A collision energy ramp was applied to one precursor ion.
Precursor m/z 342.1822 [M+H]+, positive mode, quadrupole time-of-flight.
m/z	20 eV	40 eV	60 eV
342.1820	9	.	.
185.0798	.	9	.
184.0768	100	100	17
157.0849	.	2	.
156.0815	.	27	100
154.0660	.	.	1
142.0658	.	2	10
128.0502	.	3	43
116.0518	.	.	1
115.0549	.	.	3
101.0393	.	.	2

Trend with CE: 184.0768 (C12H10NO+) dominant early, 156.0815 (C11H10N+) dominant late.
FRAGMENTS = 184.0768 C12H10NO+; 156.0815 C11H10N+; 128.0502 C9H6N+
FORMULA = C19H23N3O3
SMILES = NC(=O)CC1(O)CCCN(C(=O)CCc2ccc3ccccc3n2)C1
